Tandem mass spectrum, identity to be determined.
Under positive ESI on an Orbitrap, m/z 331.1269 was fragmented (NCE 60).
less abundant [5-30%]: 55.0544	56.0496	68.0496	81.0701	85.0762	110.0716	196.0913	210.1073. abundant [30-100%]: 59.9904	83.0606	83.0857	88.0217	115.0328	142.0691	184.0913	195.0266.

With [M+H]+ as the ion type, we get M = 331.1269 - 1.0073 = 330.1196.
Entry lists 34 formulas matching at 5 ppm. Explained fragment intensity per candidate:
C8H17F3N8OS -0.6 ppm, 100%
C11H16F2N8S +2.9 ppm, 100%
C13H22N4O2S2 +3.7 ppm, 100%
In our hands C13H22N4O2S2 and C11H16F2N8S covered the product ions equally; we went with C13H22N4O2S2 (+3.7 ppm, RDBE 5).
Annotated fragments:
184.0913 C8H14N3S+, loss of C5H9NO2S
88.0217 C3H6NS+, loss of C10H17N3O2S
83.0857 C6H11+, loss of C7H12N4O2S2
83.0606 C4H7N2+, loss of C9H16N2O2S2
59.9904 CH2NS+, loss of C12H21N3O2S
Fragment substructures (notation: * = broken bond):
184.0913 *N(*)c1nc(C2CCCCC2)ns1
83.0857 *C1CCCCC1
83.0606 *N1CCN(*)CC1
Identified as CS(=O)(=O)N1CCN(c2nc(C3CCCCC3)ns2)CC1 (molecular formula C13H22N4O2S2).
